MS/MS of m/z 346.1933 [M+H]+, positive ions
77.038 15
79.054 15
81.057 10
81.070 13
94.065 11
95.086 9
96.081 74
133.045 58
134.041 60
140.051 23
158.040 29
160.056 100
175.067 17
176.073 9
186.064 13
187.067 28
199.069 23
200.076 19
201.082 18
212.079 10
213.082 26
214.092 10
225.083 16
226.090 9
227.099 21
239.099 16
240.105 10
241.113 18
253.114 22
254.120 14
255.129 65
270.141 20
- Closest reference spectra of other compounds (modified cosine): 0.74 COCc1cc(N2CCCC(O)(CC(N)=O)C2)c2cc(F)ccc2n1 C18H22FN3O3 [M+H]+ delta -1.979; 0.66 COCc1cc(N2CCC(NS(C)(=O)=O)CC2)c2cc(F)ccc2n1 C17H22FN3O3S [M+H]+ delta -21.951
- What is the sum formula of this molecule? C19H24FN3O2
- Which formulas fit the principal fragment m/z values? 255.129 C16H16FN2+, 253.114 C16H14FN2+, 213.082 C13H10FN2+, 199.069 C12H8FN2+, 187.067 C11H8FN2+, 160.056 C10H7FN+, 158.040 C10H5FN+, 96.081 C6H10N+
- Elucidated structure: COCc1cc(N2CCCC(CCC(N)=O)C2)c2cc(F)ccc2n1
- What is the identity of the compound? 3-{1-[6-fluoro-2-(methoxymethyl)quinolin-4-yl]piperidin-3-yl}propanamide
- Instrument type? Bruker timsTOF Pro 2
- Collision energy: 60 eV
- Collision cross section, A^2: 181.8
